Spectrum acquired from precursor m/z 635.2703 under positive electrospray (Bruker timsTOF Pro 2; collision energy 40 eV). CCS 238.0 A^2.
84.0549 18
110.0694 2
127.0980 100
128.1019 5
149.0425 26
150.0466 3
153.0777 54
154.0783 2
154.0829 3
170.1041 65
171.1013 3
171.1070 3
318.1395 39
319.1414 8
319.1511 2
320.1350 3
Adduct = [2M+H]+
Formula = C15H19N5OS
Fragments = 318.1395 C15H20N5OS+, 170.1041 C6H12N5O+, 153.0777 C6H9N4O+, 149.0425 C9H9S+, 127.0980 C5H11N4+
Groups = urea; thioether; benzene ring
Smiles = Cn1cnnc1C(C)NC(=O)NC1CCSc2ccccc21
